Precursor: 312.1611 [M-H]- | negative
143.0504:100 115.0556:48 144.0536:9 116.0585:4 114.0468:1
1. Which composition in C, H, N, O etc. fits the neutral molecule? C19H23NO3
2. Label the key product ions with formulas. 143.0504 C10H7O-; 115.0556 C9H7-
3. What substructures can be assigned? amide, phenol, benzene ring
4. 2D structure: CC1CC(CCNC(=O)c2cc3ccccc3cc2O)CCO1
5. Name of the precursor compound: 3-hydroxy-N-[2-(2-methyloxan-4-yl)ethyl]naphthalene-2-carboxamide
6. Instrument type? Bruker timsTOF Pro 2
7. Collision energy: 60 eV
8. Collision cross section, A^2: 182.2
